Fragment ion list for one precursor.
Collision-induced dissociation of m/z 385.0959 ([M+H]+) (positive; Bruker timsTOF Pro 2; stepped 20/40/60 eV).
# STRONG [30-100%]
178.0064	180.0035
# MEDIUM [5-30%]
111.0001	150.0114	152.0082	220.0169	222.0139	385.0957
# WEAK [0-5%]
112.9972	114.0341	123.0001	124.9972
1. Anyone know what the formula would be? C20H17ClN2O4
2. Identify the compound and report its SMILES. Cc1onc(-c2ccccc2Cl)c1C(=O)NCC1COc2ccccc2O1
